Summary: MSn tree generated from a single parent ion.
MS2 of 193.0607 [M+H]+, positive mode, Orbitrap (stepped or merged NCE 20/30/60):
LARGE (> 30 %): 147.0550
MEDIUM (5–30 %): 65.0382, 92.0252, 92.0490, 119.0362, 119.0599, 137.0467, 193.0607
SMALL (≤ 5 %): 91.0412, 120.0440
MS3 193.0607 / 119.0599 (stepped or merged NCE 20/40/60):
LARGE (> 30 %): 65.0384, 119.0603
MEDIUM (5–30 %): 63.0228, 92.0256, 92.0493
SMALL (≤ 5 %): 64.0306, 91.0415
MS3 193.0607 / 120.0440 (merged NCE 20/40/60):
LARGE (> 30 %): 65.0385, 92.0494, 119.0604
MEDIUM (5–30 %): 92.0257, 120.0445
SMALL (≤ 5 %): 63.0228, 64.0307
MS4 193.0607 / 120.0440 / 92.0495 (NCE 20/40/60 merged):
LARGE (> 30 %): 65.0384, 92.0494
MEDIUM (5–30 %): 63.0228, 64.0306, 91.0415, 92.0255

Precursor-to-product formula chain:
C9H9N2O3+, minus C2H2O3 gives C7H7N2+
1. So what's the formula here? C9H8N2O3
2. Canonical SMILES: O=C(O)Cn1[nH]c2ccccc2c1=O
